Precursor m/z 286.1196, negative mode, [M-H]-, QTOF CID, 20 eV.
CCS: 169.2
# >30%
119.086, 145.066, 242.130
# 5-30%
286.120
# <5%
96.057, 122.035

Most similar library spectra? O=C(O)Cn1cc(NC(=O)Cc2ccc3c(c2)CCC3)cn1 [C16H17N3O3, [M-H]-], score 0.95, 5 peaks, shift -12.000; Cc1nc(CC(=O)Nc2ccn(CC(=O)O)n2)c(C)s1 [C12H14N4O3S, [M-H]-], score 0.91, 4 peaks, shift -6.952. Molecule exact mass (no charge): 287.1270. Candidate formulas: C15H17N3O3 (-0.4 ppm), C11H21F3NO2P (+2.4 ppm), C10H20F3N3OS (-3.6 ppm), C8H22FN5OS2 (+6.6 ppm), C9H22ClN3O5 (+7.2 ppm); 27 CHNOPSFCl formulas within 10 ppm. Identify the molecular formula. C15H17N3O3. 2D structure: Cc1cc(C)cc(CC(=O)Nc2cnn(CC(=O)O)c2)c1.
